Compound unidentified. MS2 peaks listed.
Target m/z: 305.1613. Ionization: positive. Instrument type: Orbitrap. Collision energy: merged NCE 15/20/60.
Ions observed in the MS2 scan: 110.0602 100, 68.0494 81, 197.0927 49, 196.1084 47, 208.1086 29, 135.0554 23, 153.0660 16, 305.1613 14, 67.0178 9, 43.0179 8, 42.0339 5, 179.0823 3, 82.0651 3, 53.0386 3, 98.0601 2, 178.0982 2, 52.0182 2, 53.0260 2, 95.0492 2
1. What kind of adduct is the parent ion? [M+H]+
2. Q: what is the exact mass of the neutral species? 304.1535
3. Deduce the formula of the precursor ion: C15H21N4O3+
4. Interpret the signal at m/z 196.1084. C9H14N3O2+
5. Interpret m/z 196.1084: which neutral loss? C6H7NO
6. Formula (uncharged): C15H20N4O3
7. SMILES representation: Cc1noc(C)c1CNC(=O)c1n[nH]c2c1CC(C)OC2C
